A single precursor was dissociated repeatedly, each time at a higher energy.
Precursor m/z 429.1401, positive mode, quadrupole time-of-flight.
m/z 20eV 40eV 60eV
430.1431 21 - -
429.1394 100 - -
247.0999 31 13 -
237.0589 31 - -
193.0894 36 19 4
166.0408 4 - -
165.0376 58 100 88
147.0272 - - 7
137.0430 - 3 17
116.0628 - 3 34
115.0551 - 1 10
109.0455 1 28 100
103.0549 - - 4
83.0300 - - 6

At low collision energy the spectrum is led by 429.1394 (C21H22FN4O3S+); at high energy, 109.0455 (C7H6F+) takes over.
{"adduct": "[M+H]+", "fragments": "247.0999 C12H12FN4O+, 237.0589 C12H13O3S+, 109.0455 C7H6F+", "formula": "C21H21FN4O3S", "smiles": "O=C(CCS(=O)(=O)c1ccc2c(c1)CCC2)Nc1ncn(Cc2cccc(F)c2)n1"}
